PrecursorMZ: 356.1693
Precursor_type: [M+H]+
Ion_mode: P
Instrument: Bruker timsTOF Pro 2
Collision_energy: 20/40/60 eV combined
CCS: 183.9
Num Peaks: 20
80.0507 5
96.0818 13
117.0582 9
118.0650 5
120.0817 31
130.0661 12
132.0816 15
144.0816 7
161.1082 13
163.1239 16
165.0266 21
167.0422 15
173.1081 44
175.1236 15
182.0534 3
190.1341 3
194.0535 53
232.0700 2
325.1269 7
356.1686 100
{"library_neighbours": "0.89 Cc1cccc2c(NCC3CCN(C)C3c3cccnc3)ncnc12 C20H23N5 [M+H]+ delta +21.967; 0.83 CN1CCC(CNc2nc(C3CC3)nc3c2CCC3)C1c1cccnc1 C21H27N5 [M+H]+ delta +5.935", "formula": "C19H19F2N5", "precursor_ion": "C19H20F2N5+", "fragments": "194.0535 C9H6F2N3+, 173.1081 C11H13N2+, 165.0266 C8H3F2N2+, 163.1239 C10H15N2+, 120.0817 C8H10N+", "groups": "tertiary amine, benzene ring, pyridine, pyrrolidine, pyrimidine, aryl fluoride", "smiles": "CN1CCC(CNc2ncnc3cc(F)c(F)cc23)C1c1cccnc1"}
